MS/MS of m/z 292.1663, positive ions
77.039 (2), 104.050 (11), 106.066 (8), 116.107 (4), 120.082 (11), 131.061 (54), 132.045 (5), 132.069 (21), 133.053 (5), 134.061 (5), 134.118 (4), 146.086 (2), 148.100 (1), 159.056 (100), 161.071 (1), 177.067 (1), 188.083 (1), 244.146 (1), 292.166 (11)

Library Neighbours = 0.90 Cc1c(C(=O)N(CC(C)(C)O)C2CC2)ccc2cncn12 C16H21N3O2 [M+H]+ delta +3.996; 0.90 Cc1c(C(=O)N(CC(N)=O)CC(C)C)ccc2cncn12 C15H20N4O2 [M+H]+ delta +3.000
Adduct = [M+H]+
Formula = C15H21N3O3
Smiles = Cc1c(C(=O)N(C)CC(C)(CO)CO)ccc2cncn12
Instrument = Bruker timsTOF Pro 2
Collision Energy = 40 eV
Ccs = 171.4
